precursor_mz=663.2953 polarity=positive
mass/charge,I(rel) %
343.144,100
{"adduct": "[2M+Na]+", "neutral_mass": "320.1536", "formula": "C17H21FN2O3", "instrument": "Bruker timsTOF Pro 2", "collision_energy": "stepped 20/40/60 eV", "ccs": "245.7"}
